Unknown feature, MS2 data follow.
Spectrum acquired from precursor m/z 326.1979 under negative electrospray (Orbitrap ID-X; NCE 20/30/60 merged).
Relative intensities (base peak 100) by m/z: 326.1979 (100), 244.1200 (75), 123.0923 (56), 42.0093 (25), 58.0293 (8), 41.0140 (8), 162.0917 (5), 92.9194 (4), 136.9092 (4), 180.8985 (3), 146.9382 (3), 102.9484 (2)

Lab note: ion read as [M-H]-, so M = 326.1979 + 1.0073 = 327.2052 Da.
5 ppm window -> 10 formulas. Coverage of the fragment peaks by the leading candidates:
C10H29N7O3S -0.3 ppm, 60%
C14H30FNO6 -1.6 ppm, 43%
C13H25F4N5 +1.7 ppm, 46%
C18H25N5O -2.2 ppm, 92%
C10H27ClFN9 -3.1 ppm, 56%
C18H25N5O was retained as the molecular formula: -2.2 ppm, RDBE 9, best fragment agreement.
So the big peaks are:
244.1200 C12H14N5O-, loss of C6H10
162.0917 C10H12NO-, loss of C8H12N4
58.0293 C2H4NO-, loss of C16H20N4
Fragment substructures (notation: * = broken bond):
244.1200 *n1nnnc1CNC(=O)CCCc1ccccc1
162.0917 *NC(=O)CCCc1ccccc1
Note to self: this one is O=C(CCCc1ccccc1)NCc1nnnn1C1CCCCC1, C18H25N5O.
